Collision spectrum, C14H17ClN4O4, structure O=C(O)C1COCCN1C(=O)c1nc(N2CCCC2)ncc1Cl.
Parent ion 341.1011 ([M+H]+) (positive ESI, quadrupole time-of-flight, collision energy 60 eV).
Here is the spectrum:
<pre>
• (140.0015 1.00) C5H3ClN3+
• (112.9905 0.29) C4H2ClN2+
• (182.0487 0.26) C8H9ClN3+
• (85.9794 0.14)
• (128.0013 0.13) C4H3ClN3+
• (153.0214 0.07) C7H6ClN2+
• (87.9954 0.06)
• (100.9904 0.05)
</pre>
